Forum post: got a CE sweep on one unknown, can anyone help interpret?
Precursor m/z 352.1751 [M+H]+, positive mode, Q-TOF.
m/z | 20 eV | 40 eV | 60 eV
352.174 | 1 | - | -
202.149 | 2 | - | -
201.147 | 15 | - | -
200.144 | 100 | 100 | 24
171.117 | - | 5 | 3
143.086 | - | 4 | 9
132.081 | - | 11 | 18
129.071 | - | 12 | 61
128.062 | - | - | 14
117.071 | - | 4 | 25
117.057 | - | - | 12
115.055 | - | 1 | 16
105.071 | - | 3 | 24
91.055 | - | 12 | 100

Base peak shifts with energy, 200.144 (C14H18N+) first, then 91.055 (C7H7+) at the top of the ramp.
fragments: 200.144 C14H18N+; 132.081 C9H10N+; 129.071 C10H9+; 117.071 C9H9+; 115.055 C9H7+; 105.071 C8H9+; 91.055 C7H7+
formula: C17H20F3N5
smiles: FC(F)(F)Cn1nnnc1CN1CC(c2ccccc2)C2CCCC21
